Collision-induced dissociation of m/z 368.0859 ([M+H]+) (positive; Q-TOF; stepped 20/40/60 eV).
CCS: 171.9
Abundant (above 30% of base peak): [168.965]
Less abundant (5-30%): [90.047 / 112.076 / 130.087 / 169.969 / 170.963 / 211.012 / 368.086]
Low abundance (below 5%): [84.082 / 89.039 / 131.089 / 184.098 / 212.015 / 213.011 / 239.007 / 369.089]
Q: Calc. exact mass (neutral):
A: 367.0783
Q: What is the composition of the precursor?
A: C17H23BrNO3+
Q: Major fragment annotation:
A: 211.012 C10H12Br+; 168.965 C7H6Br+; 130.087 C6H12NO2+
Q: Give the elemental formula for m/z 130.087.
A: C6H12NO2+
Q: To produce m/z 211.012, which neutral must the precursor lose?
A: C7H11NO3
Q: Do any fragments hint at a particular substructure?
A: 84.082 = tetrahydropyridinium (piperidine type)
Q: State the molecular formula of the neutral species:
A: C17H22BrNO3
Q: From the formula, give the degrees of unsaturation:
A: 7
Q: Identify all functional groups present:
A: carboxylic acid, amide, benzene ring, piperidine, aryl bromide
Q: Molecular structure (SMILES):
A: CCC(Cc1ccccc1Br)C(=O)N1CCC(C(=O)O)CC1
